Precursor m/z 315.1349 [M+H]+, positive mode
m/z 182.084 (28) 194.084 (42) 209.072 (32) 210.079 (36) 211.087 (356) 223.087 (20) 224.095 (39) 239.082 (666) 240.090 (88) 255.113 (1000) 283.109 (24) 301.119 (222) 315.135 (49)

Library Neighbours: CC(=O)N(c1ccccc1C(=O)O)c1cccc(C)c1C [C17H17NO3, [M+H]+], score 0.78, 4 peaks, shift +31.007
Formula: C17H18N2O4
Rdbe: 10
Class: Pyridoindoles
Name: DMCM
Smiles: CCc1c(C(=O)OC)ncc2[nH]c3cc(OC)c(OC)cc3c12
Instrument: Orbitrap ID-X
Collision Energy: merged NCE 20/30/60
